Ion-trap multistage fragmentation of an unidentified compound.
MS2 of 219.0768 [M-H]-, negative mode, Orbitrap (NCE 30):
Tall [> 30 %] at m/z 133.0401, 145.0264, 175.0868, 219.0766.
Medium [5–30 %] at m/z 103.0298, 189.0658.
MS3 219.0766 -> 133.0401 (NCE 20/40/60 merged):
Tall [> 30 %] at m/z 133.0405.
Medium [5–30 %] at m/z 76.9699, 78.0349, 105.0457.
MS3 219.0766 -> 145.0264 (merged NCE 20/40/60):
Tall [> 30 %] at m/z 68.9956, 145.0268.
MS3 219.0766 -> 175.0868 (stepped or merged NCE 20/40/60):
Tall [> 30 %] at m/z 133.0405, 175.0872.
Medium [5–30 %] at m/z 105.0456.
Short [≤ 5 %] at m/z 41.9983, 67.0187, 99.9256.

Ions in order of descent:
C11H11N2O3- -(C4H6O2)-> C7H5N2O-
C11H11N2O3- -(CO2)-> C10H11N2O-
Formula: C11H12N2O3
Smiles: O=C(O)C1CC(=O)N(Cc2ccccn2)C1
